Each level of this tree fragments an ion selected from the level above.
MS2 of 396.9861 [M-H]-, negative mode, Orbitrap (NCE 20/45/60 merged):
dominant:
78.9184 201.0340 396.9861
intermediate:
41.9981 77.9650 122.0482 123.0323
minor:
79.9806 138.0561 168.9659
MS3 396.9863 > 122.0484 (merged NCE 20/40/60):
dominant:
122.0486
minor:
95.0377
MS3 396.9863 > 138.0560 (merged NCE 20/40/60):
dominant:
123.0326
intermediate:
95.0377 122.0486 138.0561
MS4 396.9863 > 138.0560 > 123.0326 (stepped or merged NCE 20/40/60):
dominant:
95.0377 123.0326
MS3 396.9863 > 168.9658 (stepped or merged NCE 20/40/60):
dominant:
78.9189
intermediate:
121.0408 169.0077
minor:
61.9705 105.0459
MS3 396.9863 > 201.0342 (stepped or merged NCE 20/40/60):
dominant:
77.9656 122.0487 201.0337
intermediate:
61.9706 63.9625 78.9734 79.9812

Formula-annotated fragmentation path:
C15H14BrN2O4S- -(C8H8N2O4S)-> C7H6Br-
C15H14BrN2O4S- -(C8H5BrO)-> C7H9N2O3S-
Assigned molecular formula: C15H15BrN2O4S
Elucidated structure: COc1ncc(C)cc1S(=O)(=O)NC(=O)Cc1ccc(Br)cc1
